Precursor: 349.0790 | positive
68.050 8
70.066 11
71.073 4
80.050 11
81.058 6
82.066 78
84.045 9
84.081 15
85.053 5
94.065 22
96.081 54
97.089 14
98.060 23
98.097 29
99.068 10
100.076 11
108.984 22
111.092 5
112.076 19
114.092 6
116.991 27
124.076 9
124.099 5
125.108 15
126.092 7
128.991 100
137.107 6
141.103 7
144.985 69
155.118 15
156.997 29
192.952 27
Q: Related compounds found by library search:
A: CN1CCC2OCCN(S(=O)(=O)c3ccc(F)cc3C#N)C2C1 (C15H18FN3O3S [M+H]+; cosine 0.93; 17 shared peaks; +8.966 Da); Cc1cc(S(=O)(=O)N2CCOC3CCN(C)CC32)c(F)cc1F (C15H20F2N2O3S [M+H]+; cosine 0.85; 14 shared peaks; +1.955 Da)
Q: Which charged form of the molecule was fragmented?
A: [M+H]+
Q: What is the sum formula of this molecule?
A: C14H18ClFN2O3S
Q: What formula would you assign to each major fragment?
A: 192.952 C6H3ClFO2S+, 128.991 C6H3ClF+, 108.984 C6H2Cl+, 98.097 C6H12N+, 98.060 C5H8NO+, 96.081 C6H10N+, 94.065 C6H8N+, 82.066 C5H8N+
Q: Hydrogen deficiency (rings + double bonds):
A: 6
Q: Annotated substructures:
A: tertiary amine; sulfonamide; benzene ring; piperidine; morpholine; aryl fluoride; aryl chloride
Q: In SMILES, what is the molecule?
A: CN1CCC2OCCN(S(=O)(=O)c3c(F)cccc3Cl)C2C1
Q: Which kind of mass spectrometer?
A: Bruker timsTOF Pro 2
Q: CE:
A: 60 eV
Q: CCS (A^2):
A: 174.9
